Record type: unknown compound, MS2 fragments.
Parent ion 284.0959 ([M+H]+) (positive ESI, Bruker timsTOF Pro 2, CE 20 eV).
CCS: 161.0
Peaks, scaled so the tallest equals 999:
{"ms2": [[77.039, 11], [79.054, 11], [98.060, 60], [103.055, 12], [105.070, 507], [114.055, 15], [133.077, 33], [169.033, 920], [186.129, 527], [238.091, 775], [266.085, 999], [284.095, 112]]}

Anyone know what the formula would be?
C13H17NO4S
Identify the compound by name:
1-(3,4-dimethylbenzenesulfonyl)pyrrolidine-3-carboxylic acid
Structural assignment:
S(=O)(=O)(c1ccc(C)c(C)c1)N1CCC(C(=O)O)C1
